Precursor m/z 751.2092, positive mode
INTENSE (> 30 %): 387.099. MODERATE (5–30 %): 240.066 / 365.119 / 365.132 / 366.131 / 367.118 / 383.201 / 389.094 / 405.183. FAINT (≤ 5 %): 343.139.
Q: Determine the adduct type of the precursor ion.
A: [2M+Na]+
Q: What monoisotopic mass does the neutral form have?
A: 364.1102
Q: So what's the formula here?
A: C17H18ClFN4O2
Q: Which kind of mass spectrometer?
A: Bruker timsTOF Pro 2
Q: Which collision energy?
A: 40 eV
Q: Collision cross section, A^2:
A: 255.4
